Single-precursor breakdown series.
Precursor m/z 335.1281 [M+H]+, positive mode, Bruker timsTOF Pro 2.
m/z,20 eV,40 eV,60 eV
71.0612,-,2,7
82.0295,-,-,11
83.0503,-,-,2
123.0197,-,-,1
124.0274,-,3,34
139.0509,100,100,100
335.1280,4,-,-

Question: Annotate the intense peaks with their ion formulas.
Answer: 139.0509 C6H7N2O2+, 82.0295 C4H4NO+
Question: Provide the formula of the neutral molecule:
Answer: C16H19ClN4O2
Question: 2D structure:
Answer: COc1nn(C)cc1C(=O)N1CCN(c2cccc(Cl)c2)CC1
